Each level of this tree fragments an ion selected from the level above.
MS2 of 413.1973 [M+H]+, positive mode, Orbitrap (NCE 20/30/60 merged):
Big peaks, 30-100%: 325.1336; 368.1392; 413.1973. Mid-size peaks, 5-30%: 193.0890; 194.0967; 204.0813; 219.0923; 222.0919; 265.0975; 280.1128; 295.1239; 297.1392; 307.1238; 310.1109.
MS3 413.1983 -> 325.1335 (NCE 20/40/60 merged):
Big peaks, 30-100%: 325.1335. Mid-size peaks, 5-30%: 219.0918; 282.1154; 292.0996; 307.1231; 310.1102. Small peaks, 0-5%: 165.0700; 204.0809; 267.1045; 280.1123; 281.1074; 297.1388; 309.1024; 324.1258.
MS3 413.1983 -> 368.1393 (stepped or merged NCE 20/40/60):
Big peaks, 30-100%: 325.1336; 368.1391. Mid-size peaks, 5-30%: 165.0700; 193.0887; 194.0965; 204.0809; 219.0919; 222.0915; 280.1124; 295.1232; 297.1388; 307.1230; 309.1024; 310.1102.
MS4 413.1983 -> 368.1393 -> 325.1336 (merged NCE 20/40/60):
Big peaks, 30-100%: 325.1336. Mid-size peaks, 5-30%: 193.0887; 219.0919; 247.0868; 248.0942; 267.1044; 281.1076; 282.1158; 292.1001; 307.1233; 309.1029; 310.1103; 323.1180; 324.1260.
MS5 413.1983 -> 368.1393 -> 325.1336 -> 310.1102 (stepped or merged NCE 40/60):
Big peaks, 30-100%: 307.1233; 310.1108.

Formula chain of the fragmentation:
C25H25N4O2+ -(C3H8N2O)-> C22H17N2O+
C25H25N4O2+ -(C2H7N)-> C23H18N3O2+ -(CHNO)-> C22H17N2O+ -(CH3)-> C21H14N2O+
Neutral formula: C25H24N4O2. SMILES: CN(C)Cc1cccc(N=C(c2ccccc2)c2c(O)[nH]c3cc(C(N)=O)ccc23)c1.
